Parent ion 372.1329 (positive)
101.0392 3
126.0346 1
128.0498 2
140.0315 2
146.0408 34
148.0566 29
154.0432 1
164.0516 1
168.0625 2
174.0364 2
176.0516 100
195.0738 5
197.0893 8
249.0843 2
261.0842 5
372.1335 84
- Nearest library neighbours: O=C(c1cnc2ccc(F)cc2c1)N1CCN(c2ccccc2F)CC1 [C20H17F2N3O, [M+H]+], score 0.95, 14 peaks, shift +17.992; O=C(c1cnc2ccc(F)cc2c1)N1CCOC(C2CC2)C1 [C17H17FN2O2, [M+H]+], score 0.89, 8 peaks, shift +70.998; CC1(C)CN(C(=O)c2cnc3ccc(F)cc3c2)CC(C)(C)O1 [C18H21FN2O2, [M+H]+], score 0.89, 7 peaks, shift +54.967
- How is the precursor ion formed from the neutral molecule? [M+H]+
- What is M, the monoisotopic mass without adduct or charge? 371.1245
- Candidate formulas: C16H28Cl2FNOS (+1.0 ppm), C10H17F4N9S (-2.0 ppm), C20H16F3N3O (+2.9 ppm), C14H26FNO5S2 (+5.3 ppm), C12H15F6N7 (-9.9 ppm); 94 CHNOPSFCl formulas within 10 ppm
- Suggest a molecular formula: C20H16F3N3O
- Any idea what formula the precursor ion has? C20H17F3N3O+
- Major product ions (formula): 176.0516 C10H7FNO+
- Annotated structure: O=C(c1cnc2ccc(F)cc2c1)N1CCN(c2cc(F)ccc2F)CC1
- MS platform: Bruker timsTOF Pro 2
- Which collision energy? stepped 20/40/60 eV
- CCS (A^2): 192.6
